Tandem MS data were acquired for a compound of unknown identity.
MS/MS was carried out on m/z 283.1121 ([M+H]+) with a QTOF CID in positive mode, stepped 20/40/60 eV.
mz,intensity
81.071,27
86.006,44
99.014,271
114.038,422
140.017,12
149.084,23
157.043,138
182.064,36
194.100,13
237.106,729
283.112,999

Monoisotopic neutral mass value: 282.1038
Which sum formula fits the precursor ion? C13H19N2O3S+
Peak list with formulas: 237.106 C12H17N2OS+, 157.043 C6H9N2OS+, 114.038 C5H8NS+, 99.014 C4H5NS+, 86.006 C3H4NS+
Note: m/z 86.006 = C3H4NS+
What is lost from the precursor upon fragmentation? CH2O2 (formic acid (or H2O + CO)) to 237.106
Which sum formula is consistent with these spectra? C13H18N2O3S
Double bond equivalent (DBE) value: 6
Q: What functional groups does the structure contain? carboxylic acid; amide; thiazole
Give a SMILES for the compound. CCc1ncc(C(=O)NC2(C(=O)O)CCCCC2)s1
